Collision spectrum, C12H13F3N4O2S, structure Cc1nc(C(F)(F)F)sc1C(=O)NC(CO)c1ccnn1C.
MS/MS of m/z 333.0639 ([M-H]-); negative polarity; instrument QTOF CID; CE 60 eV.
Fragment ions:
mz <- c(165.995, 81.046, 70.996)
intensity <- c(5, 24, 100)
Ion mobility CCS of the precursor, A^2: 169.6
